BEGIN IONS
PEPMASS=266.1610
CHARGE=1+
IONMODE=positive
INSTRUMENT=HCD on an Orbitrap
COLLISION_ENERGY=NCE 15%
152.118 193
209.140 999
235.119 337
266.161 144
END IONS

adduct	[M+H]+
candidate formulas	C12H19N5O2 (-0.6 ppm), C12H27NOS2 (+1.2 ppm), C7H20ClN9 (+2.7 ppm), C11H23NO6 (+4.5 ppm), C9H20FN5O3 (-4.9 ppm)
formula	C12H19N5O2
fragments	235.119 C11H15N4O2+; 209.140 C10H17N4O+; 152.118 C8H14N3+
name	1-{2-[4-(1H-imidazol-4-yl)piperidin-1-yl]-2-oxoethyl}-3-methylurea
smiles	CNC(=O)NCC(=O)N1CCC(c2cnc[nH]2)CC1
